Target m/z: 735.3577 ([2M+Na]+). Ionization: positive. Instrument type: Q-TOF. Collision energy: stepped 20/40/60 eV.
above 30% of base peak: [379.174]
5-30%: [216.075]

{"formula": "C19H24N4O3", "smiles": "CC1COc2ccccc2CN1C(=O)Nc1cnn(CC2CCCO2)c1"}
